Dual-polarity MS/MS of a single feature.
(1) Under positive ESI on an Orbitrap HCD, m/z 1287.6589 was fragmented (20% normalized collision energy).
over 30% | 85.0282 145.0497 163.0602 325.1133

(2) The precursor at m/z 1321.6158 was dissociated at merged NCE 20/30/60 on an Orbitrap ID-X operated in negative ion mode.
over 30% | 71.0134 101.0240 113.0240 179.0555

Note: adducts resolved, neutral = 1286.6516 from 1287.6589 as [M+H]+; 1286.6464 from 1321.6158 as [M+Cl]-.
What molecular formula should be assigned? C60H102O29. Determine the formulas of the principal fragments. from the [M+Cl]- precursor, 179.0555 C6H11O6-, 113.0240 C5H5O3-, 101.0240 C4H5O3-, 71.0134 C3H3O2-. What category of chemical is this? Steroids and steroid derivatives / Steroidal glycosides. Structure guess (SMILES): CC(CCC(OC1OC(COC2OC(CO)C(O)C(O)C2O)C(O)C(O)C1OC1OC(CO)C(O)C(O)C1O)C(C)(C)O)C1CCC2(C)C3CC=C4C(CCC(OC5OC(COC6OC(CO)C(O)C(O)C6O)C(O)C(O)C5O)C4(C)C)C3(C)C(O)CC12C. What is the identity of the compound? Mogroside V. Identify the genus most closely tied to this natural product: Siraitia.
